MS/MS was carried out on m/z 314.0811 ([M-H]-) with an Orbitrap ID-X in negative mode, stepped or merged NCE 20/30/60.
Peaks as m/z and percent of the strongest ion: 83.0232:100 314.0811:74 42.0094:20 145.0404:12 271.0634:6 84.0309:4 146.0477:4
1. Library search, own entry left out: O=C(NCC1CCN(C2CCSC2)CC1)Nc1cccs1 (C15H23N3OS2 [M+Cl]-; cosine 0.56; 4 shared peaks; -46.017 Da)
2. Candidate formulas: C15H13F4NO2 (+0.4 ppm), C15H14ClN5O (-1.0 ppm), C12H17N3O5S (-1.6 ppm), C8H13F4N7S (-1.7 ppm); 28 CHNOPSFCl formulas within 5 ppm
3. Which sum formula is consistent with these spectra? C15H14ClN5O
4. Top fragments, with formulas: 84.0309 CH2N5-, 83.0232 CHN5-
5. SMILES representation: Clc1ccc(COc2ccc(CNc3nn[nH]n3)cc2)cc1
